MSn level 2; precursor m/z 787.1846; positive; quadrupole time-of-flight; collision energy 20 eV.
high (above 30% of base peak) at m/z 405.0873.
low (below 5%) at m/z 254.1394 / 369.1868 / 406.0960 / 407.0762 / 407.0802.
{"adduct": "[2M+Na]+", "formula": "C15H18F4N2O3S", "rdbe": "6"}
